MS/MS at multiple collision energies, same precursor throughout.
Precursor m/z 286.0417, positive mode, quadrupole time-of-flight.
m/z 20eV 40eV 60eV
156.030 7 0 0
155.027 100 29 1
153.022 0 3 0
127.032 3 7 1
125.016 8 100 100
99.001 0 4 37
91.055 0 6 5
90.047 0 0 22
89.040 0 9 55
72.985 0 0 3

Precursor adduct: [M+H]+. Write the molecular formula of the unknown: C11H12ClN3O2S. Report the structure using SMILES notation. COc1ccc(Cl)cc1Cn1cnnc1S(C)=O. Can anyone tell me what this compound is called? 4-[(5-chloro-2-methoxyphenyl)methyl]-3-methanesulfinyl-4H-1,2,4-triazole.
